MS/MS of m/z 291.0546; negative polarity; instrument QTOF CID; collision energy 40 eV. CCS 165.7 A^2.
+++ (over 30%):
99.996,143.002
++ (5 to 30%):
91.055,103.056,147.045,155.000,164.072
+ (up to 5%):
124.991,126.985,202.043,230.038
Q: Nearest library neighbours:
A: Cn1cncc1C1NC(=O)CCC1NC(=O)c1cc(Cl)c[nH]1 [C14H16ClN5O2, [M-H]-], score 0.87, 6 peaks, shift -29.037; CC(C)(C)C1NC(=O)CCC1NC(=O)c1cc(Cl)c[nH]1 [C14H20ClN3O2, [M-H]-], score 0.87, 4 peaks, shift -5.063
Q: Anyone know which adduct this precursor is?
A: [M-H]-
Q: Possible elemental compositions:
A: C14H13ClN2O3 (+1.4 ppm), C12H9F5N2O (-5.6 ppm), C9H19ClFO5P (-8.2 ppm); 61 CHNOPSFCl formulas within 10 ppm
Q: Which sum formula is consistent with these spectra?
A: C14H13ClN2O3
Q: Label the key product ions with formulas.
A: 164.072 C9H10NO2-; 155.000 C6H4ClN2O-; 147.045 C9H7O2-; 143.002 C5H4ClN2O-; 124.991 C5H2ClN2-; 103.056 C8H7-; 99.996 C4H3ClN-; 91.055 C7H7-
Q: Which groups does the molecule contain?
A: carboxylic acid, amide, benzene ring, aryl chloride
Q: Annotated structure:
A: O=C(NC(Cc1ccccc1)C(=O)O)c1cc(Cl)c[nH]1
